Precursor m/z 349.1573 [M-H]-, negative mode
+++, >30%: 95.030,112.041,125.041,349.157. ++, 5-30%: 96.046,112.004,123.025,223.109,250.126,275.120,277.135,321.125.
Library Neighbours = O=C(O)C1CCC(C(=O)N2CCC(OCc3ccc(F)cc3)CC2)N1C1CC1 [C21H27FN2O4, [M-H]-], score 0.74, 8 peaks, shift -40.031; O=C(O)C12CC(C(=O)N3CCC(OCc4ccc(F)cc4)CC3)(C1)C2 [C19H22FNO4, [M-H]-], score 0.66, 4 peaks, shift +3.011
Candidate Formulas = C18H23FN2O4 (+1.1 ppm), C15H28Cl2N4O (+1.6 ppm), C13H24ClFN6O2 (+3.6 ppm), C12H24FN6O3P (+4.1 ppm), C18H24ClFN4 (-7.9 ppm); 54 CHNOPSFCl formulas within 10 ppm
Formula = C18H23FN2O4
Smiles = O=C(O)C1CCC(C(=O)N2CCC(OCc3ccc(F)cc3)CC2)N1
Name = (2S,5R)-5-{4-[(4-fluorophenyl)methoxy]piperidine-1-carbonyl}pyrrolidine-2-carboxylic acid
Instrument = Bruker timsTOF Pro 2
Collision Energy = 40 eV
Ccs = 182.5
